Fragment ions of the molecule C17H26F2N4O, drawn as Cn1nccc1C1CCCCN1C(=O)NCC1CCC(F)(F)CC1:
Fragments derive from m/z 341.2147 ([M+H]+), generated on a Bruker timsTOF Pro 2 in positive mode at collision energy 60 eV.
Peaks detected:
above 30% of base peak: 83.060 84.081
5-30%: 95.061
below 5%: 82.029 82.065 93.071 94.065 121.077 149.107 192.113
CCS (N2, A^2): 182.1
